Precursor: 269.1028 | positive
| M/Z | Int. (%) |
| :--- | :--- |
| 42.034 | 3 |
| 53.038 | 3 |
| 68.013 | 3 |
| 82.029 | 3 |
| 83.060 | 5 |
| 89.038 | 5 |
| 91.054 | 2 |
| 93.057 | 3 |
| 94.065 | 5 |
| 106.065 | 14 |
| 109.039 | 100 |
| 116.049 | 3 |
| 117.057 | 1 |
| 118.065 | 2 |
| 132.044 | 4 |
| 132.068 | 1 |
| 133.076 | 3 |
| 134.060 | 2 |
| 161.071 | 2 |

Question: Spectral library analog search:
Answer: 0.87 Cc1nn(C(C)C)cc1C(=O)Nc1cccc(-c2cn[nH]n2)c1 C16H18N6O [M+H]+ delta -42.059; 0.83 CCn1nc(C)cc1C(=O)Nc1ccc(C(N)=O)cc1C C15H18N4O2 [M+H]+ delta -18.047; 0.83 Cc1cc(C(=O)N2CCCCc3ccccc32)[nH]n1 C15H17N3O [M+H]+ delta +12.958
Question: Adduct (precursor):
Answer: [M+H]+
Question: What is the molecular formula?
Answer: C14H12N4O2
Question: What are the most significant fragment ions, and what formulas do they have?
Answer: 133.076 C8H9N2+, 109.039 C5H5N2O+, 94.065 C6H8N+, 83.060 C4H7N2+, 68.013 C3H2NO+
Question: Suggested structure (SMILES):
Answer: Cc1[nH]ncc1C(=O)Nc1cccc(-c2cnco2)c1
Question: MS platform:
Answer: Orbitrap ID-X
Question: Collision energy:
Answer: 60% (normalized)
